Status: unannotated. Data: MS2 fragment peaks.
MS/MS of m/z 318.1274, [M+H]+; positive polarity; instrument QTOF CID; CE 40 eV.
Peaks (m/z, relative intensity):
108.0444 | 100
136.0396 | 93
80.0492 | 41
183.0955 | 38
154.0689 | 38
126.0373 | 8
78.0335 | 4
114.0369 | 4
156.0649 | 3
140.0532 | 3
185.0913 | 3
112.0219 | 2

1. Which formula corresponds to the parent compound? C16H19N3O2S
2. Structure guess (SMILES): Cc1csc(C2CCCN(C(=O)Cn3ccccc3=O)C2)n1
